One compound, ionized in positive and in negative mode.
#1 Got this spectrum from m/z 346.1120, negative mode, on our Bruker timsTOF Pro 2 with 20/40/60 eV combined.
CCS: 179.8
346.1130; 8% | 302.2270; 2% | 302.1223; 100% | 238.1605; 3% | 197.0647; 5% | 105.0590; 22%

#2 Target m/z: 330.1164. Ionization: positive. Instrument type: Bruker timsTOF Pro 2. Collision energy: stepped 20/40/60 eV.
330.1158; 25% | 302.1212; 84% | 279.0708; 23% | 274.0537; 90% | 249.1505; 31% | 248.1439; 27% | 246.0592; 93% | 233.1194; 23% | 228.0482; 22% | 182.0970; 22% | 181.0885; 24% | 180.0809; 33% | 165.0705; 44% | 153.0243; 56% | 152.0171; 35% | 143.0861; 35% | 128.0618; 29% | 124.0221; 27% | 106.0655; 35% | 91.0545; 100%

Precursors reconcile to 347.1193 from 346.1120 as [M-H]-; 347.1197 from 330.1164 as [M+H-H2O]+.
Q: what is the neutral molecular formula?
C18H21NO4S
Determine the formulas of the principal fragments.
from the [M-H]- precursor, 302.1223 C17H20NO2S-, 197.0647 C10H13O2S-, 105.0590 C7H7N-
Structure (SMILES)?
CC(C)(C)c1ccccc1S(=O)(=O)Nc1cccc(CC(=O)O)c1
Can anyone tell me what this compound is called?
2-[3-(2-tert-butylbenzenesulfonamido)phenyl]acetic acid
